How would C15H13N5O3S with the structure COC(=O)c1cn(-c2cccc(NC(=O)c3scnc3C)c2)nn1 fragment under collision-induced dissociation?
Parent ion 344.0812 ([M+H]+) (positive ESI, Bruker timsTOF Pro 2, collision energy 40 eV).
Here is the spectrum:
70.996: 5 | 98.007: 18 | 100.022: 7 | 126.001: 100 | 157.040: 16 | 176.018: 2 | 202.020: 2 | 244.055: 9
CCS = 186.5
